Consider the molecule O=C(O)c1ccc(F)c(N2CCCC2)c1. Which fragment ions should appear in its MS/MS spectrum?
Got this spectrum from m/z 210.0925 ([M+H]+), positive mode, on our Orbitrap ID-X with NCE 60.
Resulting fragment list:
    55.0543/4
    65.0386/45
    95.0492/6
    96.0370/3
    97.0449/4
    113.0398/3
    121.0286/6
    122.0402/25
    124.0558/5
    140.0508/7
    150.0351/10
    168.0458/100
